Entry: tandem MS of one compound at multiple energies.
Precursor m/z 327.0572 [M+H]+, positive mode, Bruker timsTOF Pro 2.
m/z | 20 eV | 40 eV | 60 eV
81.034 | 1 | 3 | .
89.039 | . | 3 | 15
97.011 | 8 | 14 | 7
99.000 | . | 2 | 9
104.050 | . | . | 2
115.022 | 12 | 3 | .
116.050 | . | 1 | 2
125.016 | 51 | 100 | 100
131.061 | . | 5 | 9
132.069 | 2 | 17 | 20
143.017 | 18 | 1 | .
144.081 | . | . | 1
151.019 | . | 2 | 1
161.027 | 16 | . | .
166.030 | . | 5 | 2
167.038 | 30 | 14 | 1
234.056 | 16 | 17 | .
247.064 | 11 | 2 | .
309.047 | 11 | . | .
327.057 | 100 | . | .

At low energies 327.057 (C14H16ClN2O3S+) dominates the spectrum; 125.016 (C7H6Cl+) does so at high energies.
1. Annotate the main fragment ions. 309.047 C14H14ClN2O2S+; 247.064 C13H12ClN2O+; 167.038 C8H8ClN2+; 132.069 C8H8N2+; 125.016 C7H6Cl+; 115.022 C5H7OS+; 89.039 C7H5+
2. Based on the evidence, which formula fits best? C14H15ClN2O3S
3. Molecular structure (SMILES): Clc1ccccc1Cc1noc(CC2CCCS2(=O)=O)n1
